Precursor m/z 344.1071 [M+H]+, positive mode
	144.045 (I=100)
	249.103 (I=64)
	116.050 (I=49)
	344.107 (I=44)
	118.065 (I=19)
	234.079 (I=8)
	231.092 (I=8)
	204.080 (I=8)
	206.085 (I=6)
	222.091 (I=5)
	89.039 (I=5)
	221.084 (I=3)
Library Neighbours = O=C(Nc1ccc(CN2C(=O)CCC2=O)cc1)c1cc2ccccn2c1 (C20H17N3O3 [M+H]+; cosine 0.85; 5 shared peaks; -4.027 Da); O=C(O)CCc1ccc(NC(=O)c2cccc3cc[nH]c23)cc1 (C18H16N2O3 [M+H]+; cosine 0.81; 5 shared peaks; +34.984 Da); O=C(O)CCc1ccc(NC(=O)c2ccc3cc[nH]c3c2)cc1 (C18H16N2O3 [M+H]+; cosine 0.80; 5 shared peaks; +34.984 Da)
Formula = C17H17N3O3S
Name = N-[4-methyl-3-(methylsulfamoyl)phenyl]-1H-indole-5-carboxamide
Smiles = CNS(=O)(=O)c1cc(NC(=O)c2ccc3[nH]ccc3c2)ccc1C
Instrument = Bruker timsTOF Pro 2
Collision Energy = 20/40/60 eV combined
Ccs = 186.6
